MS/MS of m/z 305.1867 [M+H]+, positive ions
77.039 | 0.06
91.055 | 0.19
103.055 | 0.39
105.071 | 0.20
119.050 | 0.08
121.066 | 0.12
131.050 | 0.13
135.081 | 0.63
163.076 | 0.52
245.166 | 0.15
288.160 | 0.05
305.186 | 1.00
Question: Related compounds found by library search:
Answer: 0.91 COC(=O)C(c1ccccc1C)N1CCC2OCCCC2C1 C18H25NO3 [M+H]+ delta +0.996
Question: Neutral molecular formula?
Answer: C17H24N2O3
Question: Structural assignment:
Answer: COC(=O)C(c1ccccc1C)N1CCCC(CC(N)=O)C1
Question: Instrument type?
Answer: Bruker timsTOF Pro 2
Question: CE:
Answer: stepped 20/40/60 eV
Question: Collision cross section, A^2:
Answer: 172.6
